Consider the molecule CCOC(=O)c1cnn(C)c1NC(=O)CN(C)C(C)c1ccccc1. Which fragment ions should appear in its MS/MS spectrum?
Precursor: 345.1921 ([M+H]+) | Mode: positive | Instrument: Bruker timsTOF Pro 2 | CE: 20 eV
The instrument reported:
```text
(105.0701, 1.00)
(124.0506, 0.06)
(170.0930, 0.57)
(195.0884, 0.96)
(241.1301, 0.99)
(345.1917, 0.05)
```
CCS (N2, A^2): 182.5
